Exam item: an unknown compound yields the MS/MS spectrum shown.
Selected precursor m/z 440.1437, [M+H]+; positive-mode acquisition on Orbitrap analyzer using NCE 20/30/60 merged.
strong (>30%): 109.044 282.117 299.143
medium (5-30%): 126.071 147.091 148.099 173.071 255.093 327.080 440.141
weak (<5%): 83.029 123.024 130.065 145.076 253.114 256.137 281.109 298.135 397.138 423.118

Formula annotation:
C23H22FN3O3S
Structure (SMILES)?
C(NC(=O)Nc1ccc2c(c1)N(S(=O)(=O)c1ccccc1)CCC2)c1ccc(F)cc1
